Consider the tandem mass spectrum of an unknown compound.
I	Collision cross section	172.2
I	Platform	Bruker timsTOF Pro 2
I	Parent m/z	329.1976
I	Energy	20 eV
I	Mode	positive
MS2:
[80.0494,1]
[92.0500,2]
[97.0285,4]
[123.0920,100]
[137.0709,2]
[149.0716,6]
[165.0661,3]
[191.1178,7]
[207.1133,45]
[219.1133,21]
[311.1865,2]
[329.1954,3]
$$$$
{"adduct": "[M+H]+", "formula": "C18H24N4O2", "smiles": "CC(C)n1cc(C2OCCC2C(=O)N(C)Cc2ccccn2)cn1"}
